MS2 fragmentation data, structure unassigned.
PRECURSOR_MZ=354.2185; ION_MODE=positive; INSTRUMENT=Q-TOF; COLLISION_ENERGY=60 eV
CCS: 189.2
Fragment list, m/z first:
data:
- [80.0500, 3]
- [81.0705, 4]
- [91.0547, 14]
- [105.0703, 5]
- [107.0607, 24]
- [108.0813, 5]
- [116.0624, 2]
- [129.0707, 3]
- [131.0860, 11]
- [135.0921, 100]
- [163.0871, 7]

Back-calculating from [M+H]+, 354.2185 - 1.0073 yields a neutral mass of 353.2112 Da.
There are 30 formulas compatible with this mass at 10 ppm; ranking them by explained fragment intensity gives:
C18H28FN3O3 -0.7 ppm, 100%
C21H27N3O2 +2.5 ppm, 100%
C14H24FN9O +6.9 ppm, 100%
C18H31N3O2S -7.0 ppm, 100%
C14H27N9S +0.6 ppm, 96%
Coverage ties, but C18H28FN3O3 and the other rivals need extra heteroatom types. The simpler C21H27N3O2 is right (+2.5 ppm; RDBE 10).
Given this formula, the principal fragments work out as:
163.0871 C9H11N2O+, loss of C12H17NO
135.0921 C8H11N2+, loss of C13H17NO2
131.0860 C10H11+, loss of C11H17N3O2
107.0607 C6H7N2+, loss of C15H21NO2
91.0547 C7H7+, loss of C14H21N3O2; benzyl/tropylium
Fragment-to-structure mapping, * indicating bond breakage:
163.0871 *C(=O)Cc1n[nH]c2c1CCCC2
135.0921 *Cc1n[nH]c2c1CCCC2
131.0860 *CC(*)CCc1ccccc1
91.0547 *Cc1ccccc1
Best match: O=C(Cc1n[nH]c2c1CCCC2)N1CCOC(CCc2ccccc2)C1 [C21H27N3O2]
